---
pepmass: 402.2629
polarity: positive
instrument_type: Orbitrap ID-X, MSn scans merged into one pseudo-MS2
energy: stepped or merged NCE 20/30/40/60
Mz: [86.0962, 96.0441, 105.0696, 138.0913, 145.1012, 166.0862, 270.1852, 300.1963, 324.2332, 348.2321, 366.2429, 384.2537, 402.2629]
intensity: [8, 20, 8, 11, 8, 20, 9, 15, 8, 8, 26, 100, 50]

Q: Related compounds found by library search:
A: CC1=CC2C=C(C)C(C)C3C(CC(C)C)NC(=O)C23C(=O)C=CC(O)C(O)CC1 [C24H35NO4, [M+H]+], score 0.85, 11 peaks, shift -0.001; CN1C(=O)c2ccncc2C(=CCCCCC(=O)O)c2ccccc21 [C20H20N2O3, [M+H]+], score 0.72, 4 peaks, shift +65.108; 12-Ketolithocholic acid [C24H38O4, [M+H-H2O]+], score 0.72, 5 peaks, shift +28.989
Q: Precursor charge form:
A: [M+H]+
Q: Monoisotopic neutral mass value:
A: 401.2566
Q: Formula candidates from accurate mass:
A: C18H36N5O3P (+0.1 ppm), C14H37Cl2N9 (+1.8 ppm), C22H37F2NOS (-1.9 ppm), C24H35NO4 (-2.5 ppm), C16H37ClFN5O3 (-3.2 ppm); 17 CHNOPSFCl formulas within 5 ppm
Q: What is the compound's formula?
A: C24H35NO4
Q: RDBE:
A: 8
Q: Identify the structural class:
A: Cytochalasans / Aspochalasins
Q: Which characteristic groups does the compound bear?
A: lactam, ketone, alcohol
Q: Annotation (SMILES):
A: CC1=CC2C3C4OC(C)(CCC4O)C3CC(=O)C23C(=O)NC(CC(C)C)C3C1C
